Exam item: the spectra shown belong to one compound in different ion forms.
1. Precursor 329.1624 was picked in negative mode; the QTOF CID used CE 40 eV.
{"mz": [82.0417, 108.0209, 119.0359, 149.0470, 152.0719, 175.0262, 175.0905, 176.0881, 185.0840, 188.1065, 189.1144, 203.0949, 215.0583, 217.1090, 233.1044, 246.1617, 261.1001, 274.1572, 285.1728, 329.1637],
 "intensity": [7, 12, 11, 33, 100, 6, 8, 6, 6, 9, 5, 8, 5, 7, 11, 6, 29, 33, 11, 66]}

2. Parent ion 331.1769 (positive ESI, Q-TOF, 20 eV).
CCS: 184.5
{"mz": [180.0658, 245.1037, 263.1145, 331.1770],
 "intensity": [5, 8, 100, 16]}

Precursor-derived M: 330.1697 from 329.1624 as [M-H]-; 330.1696 from 331.1769 as [M+H]+.
State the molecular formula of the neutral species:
C17H22N4O3
Fragment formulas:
from the [M-H]- precursor, 285.1728 C16H21N4O-, 261.1001 C12H13N4O3-, 152.0719 C8H10NO2-, 149.0470 C6H5N4O-, 108.0209 C4H2N3O-
Can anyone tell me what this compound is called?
N-[1-(1-cyclopropylethyl)-1H-pyrazol-5-yl]-2-(oxan-4-yl)-1,3-oxazole-4-carboxamide
Structure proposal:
C1CC1C(C)n1nccc1NC(=O)c1coc(C2CCOCC2)n1
